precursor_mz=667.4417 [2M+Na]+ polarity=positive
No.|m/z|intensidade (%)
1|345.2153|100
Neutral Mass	322.2256
Formula	C18H30N2O3
Precursor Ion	C36H60N4NaO6+
Instrument	Bruker timsTOF Pro 2
Collision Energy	60 eV
Ccs	261.2
